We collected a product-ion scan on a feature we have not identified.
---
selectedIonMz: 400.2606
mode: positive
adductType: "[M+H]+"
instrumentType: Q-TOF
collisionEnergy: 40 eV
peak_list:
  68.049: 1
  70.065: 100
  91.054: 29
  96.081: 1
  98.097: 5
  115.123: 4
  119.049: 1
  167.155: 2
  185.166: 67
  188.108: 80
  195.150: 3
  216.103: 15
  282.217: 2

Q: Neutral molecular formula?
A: C23H33N3O3
Q: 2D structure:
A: C(NC(=O)CCC)C1CCCN(C(=O)C2CCCN2C(=O)Cc2ccccc2)C1
Q: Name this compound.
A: N-({1-[1-(2-phenylacetyl)pyrrolidine-2-carbonyl]piperidin-3-yl}methyl)butanamide
